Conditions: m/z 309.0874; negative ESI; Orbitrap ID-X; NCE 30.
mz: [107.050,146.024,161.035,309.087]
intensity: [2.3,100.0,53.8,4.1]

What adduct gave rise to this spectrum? [M-H]-
Which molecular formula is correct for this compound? C17H14N2O4
Does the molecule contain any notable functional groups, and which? amide; imide; benzene ring
What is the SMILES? c1cccc(C)c1OCC(=O)NN1C(=O)c2ccccc2C1=O
